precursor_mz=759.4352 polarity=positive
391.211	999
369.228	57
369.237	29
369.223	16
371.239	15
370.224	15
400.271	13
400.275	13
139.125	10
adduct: [2M+Na]+
neutral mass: 368.2212
formula: C21H28N4O2
smiles: CCC(C)n1ncc(C(=O)Nc2cc(C(=O)NCC3CC3)ccc2C)c1C
instrument: Bruker timsTOF Pro 2
collision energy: stepped 20/40/60 eV
ccs: 287.8
